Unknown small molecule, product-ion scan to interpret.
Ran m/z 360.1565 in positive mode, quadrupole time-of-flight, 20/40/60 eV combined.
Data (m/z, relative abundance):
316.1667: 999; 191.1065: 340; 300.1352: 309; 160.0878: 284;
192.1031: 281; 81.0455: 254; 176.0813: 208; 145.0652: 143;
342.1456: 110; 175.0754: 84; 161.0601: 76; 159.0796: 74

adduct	[M+H]+
formula	C18H21N3O5
groups	carboxylic acid; amide; methoxy; benzene ring; pyrazole
smiles	COc1cc2c(cc1OC)C(CC(=O)O)N(C(=O)Cn1cccn1)CC2
